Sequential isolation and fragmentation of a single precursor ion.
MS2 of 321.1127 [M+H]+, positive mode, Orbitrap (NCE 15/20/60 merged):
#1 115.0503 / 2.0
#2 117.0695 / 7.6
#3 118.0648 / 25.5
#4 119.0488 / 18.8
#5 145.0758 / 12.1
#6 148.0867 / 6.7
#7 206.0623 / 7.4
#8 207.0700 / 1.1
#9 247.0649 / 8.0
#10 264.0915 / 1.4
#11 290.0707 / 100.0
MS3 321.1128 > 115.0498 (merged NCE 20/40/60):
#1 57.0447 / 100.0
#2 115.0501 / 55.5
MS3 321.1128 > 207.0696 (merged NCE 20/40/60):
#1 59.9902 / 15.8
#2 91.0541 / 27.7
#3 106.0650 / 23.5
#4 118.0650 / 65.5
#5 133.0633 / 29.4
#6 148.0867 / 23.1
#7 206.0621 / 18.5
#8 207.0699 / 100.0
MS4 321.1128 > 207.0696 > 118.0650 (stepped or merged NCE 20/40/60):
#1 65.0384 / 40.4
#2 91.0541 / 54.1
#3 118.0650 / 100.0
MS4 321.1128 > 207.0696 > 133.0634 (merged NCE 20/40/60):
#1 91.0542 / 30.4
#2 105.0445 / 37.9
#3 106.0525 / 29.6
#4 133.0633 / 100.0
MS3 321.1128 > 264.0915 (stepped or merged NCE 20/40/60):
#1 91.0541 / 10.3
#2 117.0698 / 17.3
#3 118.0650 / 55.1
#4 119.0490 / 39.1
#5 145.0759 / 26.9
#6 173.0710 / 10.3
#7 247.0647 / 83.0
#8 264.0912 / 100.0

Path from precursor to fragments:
C13H17N6O2S+ -(C9H10N4S)-> C4H7N2O2+
C13H17N6O2S+ -(C4H6N2O2)-> C9H11N4S+
C13H17N6O2S+ -(C2H3NO)-> C11H14N5OS+
From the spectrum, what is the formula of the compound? C13H16N6O2S
Resolved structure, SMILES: CNC(=O)NC(=O)CSc1nnc(-c2ccc(C)cc2)n1N
What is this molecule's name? 2-[[4-amino-5-(4-methylphenyl)-1,2,4-triazol-3-yl]sulfanyl]-N-(methylcarbamoyl)acetamide
